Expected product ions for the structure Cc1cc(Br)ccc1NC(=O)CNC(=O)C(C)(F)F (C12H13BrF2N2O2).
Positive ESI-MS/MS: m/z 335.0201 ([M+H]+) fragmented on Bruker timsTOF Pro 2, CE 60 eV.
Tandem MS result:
m/z (Th): 65.0197 89.0388 90.0471 106.0662 107.0735 118.0658 122.0417 168.9646 185.9923 187.9900
Abundance: 36 17 39 100 99 10 10 22 15 22
ann: [C2H3F2+] [C7H5+] - [C4H9FNO+] [C7H9N+] - [C4H6F2NO+] [C7H6Br+] - -
